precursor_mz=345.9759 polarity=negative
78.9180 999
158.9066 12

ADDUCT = [M-H]-
FORMULA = C12H14BrNO4S
SMILES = CC(C(=O)N1CCOCC1C(=O)O)c1ccc(Br)s1
INSTRUMENT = Bruker timsTOF Pro 2
COLLISION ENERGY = 60 eV
CCS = 276.9
